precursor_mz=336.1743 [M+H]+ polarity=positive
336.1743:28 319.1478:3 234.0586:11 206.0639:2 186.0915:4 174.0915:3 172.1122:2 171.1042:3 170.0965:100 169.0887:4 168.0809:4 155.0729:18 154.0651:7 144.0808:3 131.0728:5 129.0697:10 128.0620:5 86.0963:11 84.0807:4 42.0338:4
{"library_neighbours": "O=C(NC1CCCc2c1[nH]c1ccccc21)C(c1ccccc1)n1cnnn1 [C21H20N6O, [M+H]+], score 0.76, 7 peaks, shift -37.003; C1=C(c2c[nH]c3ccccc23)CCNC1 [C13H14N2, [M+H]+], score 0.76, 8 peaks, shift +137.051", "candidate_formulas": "C17H25N3O2S (+0.8 ppm), C10H25N9S2 (-1.2 ppm), C16H27ClFNO3 (+2.0 ppm), C22H22FNO (-4.5 ppm), C12H25F4N3OS (+4.7 ppm); 17 CHNOPSFCl formulas within 5 ppm", "formula": "C17H25N3O2S", "fragments": "234.0586 C12H12NO2S+, 170.0965 C12H12N+, 155.0729 C11H9N+, 154.0651 C11H8N+, 129.0697 C10H9+, 128.0620 C10H8+, 86.0963 C5H12N+, 84.0807 C5H10N+", "rdbe": "7", "class": "Naphthalenes / Naphthalene sulfonic acids and derivatives", "groups": "primary amine, aniline nitrogen, sulfonamide, benzene ring", "name": "Dansylcadaverine", "smiles": "c12cccc(N(C)C)c1cccc2S(=O)(=O)NCCCCCN", "instrument": "Orbitrap ID-X", "collision_energy": "stepped or merged NCE 20/30/60"}
